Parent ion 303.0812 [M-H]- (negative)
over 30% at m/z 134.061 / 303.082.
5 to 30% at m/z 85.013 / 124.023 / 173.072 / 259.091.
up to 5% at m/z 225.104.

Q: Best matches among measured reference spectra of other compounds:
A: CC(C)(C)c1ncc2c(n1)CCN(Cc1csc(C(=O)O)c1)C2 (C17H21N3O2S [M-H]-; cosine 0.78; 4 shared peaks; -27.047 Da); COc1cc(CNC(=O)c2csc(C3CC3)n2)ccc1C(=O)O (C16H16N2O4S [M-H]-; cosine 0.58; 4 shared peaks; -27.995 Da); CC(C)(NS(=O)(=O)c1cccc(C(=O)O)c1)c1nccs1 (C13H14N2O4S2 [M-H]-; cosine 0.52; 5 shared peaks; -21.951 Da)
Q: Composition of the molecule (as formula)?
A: C15H16N2O3S
Q: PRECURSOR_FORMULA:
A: C15H15N2O3S-
Q: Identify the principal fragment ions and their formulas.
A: 259.091 C14H15N2OS-, 134.061 C8H8NO-, 124.023 C6H6NS-
Q: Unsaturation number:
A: 9
Q: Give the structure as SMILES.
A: Cc1cc(C(=O)O)cc(C(=O)NCc2nc(C)c(C)s2)c1
Q: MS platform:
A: Bruker timsTOF Pro 2
Q: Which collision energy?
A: 20/40/60 eV combined
Q: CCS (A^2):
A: 186.7
